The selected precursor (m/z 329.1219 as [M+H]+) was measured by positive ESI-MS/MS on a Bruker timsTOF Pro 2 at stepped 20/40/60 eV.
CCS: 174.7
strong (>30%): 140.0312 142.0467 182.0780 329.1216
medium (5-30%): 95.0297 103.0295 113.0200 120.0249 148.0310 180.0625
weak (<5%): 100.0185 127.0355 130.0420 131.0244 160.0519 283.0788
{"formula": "C17H14F2N4O", "rdbe": "12", "smiles": "N#Cc1ccc(C(=O)NC2CCN(c3c(F)cccc3F)C2)nc1"}
